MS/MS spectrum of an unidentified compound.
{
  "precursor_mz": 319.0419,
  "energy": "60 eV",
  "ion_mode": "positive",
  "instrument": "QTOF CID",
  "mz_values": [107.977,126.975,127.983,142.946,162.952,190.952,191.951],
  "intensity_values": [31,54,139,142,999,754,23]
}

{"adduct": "[M+H]+", "formula": "C13H13Cl2FN2O2", "smiles": "CC1CN(C(=O)c2cc(F)c(Cl)cc2Cl)CC1C(N)=O"}
